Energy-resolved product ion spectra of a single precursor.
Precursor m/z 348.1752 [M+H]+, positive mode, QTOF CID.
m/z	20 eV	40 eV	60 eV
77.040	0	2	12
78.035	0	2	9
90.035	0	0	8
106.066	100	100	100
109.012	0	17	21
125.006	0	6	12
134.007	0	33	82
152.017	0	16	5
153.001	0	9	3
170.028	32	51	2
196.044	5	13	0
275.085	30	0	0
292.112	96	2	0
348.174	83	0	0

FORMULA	C18H25N3O2S
SMILES	CC(NCc1ccccc1S(=O)(=O)NC(C)(C)C)c1ccncc1
